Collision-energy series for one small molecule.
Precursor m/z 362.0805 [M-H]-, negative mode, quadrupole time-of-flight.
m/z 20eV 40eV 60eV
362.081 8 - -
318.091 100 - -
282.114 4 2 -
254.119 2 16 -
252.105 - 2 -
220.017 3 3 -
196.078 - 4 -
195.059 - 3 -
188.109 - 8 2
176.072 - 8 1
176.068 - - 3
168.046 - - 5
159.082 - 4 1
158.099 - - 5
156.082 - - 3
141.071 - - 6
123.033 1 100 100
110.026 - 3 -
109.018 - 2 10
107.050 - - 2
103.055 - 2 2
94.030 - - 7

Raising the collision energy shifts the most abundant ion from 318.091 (C17H17ClNO3-) to 123.033 (C6H5NO2-).
{"fragments": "318.091 C17H17ClNO3-, 254.119 C16H16NO2-, 123.033 C6H5NO2-, 109.018 C5H3NO2-", "formula": "C18H18ClNO5", "smiles": "Clc1ccccc1C1(CNC(=O)c2ccc(C(=O)O)o2)CCOCC1"}
